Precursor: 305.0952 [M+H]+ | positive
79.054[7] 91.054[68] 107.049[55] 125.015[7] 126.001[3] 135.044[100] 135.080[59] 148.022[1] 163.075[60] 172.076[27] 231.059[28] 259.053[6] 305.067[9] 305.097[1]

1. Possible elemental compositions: C15H16N2O3S (-0.8 ppm), C12H14F2N2O5 (+2.8 ppm), C11H19ClF2O5 (-3.2 ppm), C15H14ClFN4 (-3.9 ppm), C15H19ClF2S (+5.0 ppm); 32 CHNOPSFCl formulas within 5 ppm
2. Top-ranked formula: C15H16N2O3S
3. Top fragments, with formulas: 163.075 C10H11O2+, 135.044 C8H7O2+, 91.054 C7H7+
4. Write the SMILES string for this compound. CCOC(=O)C(Sc1nc(=O)cc(C)[nH]1)c1ccccc1
5. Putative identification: ETHYL 2-[(4-HYDROXY-6-METHYLPYRIMIDIN-2-YL)SULFANYL]-2-PHENYLACETATE
6. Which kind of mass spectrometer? Orbitrap ID-X
7. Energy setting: 30% (normalized)
